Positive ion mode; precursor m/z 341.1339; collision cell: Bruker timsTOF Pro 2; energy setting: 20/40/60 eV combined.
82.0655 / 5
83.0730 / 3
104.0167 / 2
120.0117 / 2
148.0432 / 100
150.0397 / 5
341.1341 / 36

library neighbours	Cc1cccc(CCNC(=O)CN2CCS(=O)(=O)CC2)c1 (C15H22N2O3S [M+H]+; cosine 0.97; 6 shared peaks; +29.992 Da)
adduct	[M+H]+
formula	C16H21FN2O3S
smiles	O=C(CN1CCS(=O)(=O)CC1)N1CCCC1c1cccc(F)c1
name	4-{2-[2-(3-fluorophenyl)pyrrolidin-1-yl]-2-oxoethyl}-1lambda6-thiomorpholine-1,1-dione
